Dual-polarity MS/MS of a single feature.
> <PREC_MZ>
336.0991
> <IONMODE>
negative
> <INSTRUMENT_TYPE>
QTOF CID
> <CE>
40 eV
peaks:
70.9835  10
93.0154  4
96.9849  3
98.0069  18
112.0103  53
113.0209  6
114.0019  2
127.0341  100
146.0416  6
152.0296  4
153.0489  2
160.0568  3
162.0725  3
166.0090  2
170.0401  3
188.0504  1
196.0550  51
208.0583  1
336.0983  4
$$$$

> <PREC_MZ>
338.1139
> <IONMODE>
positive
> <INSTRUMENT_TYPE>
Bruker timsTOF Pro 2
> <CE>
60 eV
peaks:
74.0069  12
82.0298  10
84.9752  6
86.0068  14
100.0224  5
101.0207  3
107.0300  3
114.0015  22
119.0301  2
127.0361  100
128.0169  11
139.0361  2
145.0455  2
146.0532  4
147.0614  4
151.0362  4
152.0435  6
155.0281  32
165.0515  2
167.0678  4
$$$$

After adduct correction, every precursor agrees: 337.1064 from 336.0991 as [M-H]-, 337.1066 from 338.1139 as [M+H]+.
State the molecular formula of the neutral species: C16H17F2N3OS
Label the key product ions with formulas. from the [M+H]+ precursor, 155.0281 C6H7N2OS+, 152.0435 C9H6F2+, 128.0169 C5H6NOS+, 127.0361 C7H5F2+, 82.0298 C4H4NO+
SMILES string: CNc1snc(C)c1C(=O)NC1CC(c2ccc(F)cc2F)C1
What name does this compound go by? 3-methyl-5-(methylamino)-N-[(1r,3r)-3-(2,4-difluorophenyl)cyclobutyl]-1,2-thiazole-4-carboxamide
